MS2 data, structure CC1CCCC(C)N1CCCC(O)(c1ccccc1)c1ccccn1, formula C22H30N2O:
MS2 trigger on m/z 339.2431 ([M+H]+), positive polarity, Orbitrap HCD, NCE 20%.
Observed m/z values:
strong (> 30 %): 226.1223, 339.2425
medium (5–30 %): 126.1276
weak (≤ 5 %): 208.1120, 260.2004
